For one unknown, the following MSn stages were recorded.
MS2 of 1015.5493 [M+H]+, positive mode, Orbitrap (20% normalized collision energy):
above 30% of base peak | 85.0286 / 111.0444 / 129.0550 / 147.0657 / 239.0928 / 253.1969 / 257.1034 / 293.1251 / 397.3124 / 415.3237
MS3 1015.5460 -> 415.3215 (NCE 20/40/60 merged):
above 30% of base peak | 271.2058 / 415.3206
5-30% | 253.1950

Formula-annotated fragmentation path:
C51H83O20+ -(C24H40O17)-> C27H43O3+
formula	C51H82O20
np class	Terpenoids / Steroids
smiles	CC1CCC2(OC1)OC1CC3C4CC=C5CC(OC6OC(CO)C(OC7OC(C)C(OC8OC(C)C(O)C(O)C8O)C(O)C7O)C(O)C6OC6OC(C)C(O)C(O)C6O)CCC5(C)C4CCC3(C)C1C2C
name	Formosanin C
